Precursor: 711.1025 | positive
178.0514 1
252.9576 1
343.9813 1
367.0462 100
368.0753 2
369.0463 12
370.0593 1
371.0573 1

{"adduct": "[2M+Na]+", "formula": "C17H13ClN2O4", "rdbe": "12", "smiles": "n1(Cc2coc(-c3cccc(Cl)c3)n2)cc(C(=O)OC)ccc1=O", "instrument": "Bruker timsTOF Pro 2", "collision_energy": "60 eV", "ccs": "248.2"}
